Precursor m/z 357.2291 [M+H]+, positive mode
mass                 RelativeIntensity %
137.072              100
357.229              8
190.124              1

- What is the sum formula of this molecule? C20H28N4O2
- Major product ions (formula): 137.072 C7H9N2O+
- Identify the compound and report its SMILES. Cc1nn(C)c(C)c1C(=O)N(C)CC1OCCN(C)C1c1ccccc1
- Instrument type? Bruker timsTOF Pro 2
- Collision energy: stepped 20/40/60 eV
- Collision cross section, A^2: 190.7
